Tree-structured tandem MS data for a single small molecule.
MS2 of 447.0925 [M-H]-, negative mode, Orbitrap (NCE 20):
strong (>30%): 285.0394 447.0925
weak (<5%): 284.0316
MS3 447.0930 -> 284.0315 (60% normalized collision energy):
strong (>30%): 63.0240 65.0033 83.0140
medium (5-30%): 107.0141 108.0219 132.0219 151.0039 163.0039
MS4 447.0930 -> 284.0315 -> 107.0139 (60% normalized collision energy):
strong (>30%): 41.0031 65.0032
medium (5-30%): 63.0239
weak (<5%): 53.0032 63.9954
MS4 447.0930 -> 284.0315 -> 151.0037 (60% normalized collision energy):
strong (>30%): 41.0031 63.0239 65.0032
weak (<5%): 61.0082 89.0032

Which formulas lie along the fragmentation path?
C21H19O11- -(C6H11O5)-> C15H8O6- -(C9H5O4)-> C6H3O2-
Neutral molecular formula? C21H20O11
Assigned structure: O=c1c(O)c(-c2ccc(O)cc2)oc2cc(OC3OC(CO)C(O)C(O)C3O)cc(O)c12
